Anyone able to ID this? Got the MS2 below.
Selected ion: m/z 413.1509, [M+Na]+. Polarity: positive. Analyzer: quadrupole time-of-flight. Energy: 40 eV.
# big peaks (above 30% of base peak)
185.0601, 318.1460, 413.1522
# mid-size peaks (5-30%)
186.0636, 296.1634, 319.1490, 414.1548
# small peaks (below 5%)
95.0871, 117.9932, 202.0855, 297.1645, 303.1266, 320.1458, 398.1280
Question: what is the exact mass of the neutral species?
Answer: 390.1613
Question: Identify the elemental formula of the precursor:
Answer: C20H26N2NaO4S+
Question: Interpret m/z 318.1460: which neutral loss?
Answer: CH5NO2S
Question: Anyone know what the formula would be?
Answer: C20H26N2O4S
Question: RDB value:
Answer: 9
Question: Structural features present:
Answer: amide; methoxy; sulfonamide; benzene ring
Question: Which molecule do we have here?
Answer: N-[(1-methanesulfonamidocyclohexyl)methyl]-3-methoxynaphthalene-2-carboxamide
Question: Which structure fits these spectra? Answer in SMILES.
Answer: COc1cc2ccccc2cc1C(=O)NCC1(NS(C)(=O)=O)CCCCC1
